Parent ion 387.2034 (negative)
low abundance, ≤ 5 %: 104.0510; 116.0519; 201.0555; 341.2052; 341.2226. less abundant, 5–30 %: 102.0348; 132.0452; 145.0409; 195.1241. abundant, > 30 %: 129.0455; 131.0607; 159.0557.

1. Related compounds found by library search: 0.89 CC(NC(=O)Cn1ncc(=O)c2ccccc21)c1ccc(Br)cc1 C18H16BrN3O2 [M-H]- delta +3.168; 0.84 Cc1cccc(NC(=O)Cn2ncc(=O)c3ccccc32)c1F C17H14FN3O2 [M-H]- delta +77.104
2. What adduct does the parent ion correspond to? [M+HCOO]-
3. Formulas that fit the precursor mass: C16H30ClF3N2 (+0.7 ppm), C19H26N4O2 (-1.1 ppm), C14H29F3N4S (-3.8 ppm), C16H27FN4O3 (-4.4 ppm); 33 CHNOPSFCl formulas within 10 ppm
4. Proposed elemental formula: C19H26N4O2
5. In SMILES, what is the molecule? n1cc(=O)c2ccccc2n1CC(=O)NCCN1CCCCC1CC
6. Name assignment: N-[2-(2-ethylpiperidin-1-yl)ethyl]-2-(4-oxo-1,4-dihydrocinnolin-1-yl)acetamide
7. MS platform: Bruker timsTOF Pro 2
8. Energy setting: 40 eV
9. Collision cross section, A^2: 195.2
